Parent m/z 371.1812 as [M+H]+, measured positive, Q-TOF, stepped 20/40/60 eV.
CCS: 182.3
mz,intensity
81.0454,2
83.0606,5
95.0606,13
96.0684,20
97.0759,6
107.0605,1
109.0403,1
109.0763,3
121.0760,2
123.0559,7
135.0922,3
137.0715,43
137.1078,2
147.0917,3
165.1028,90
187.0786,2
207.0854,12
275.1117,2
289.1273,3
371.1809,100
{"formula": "C16H21F3N6O", "smiles": "CN(C)c1cc(C(F)(F)F)nc(NC2CCCOC2c2nccn2C)n1", "name": "N4,N4-dimethyl-N2-[(2S,3S)-2-(1-methyl-1H-imidazol-2-yl)oxan-3-yl]-6-(trifluoromethyl)pyrimidine-2,4-diamine"}
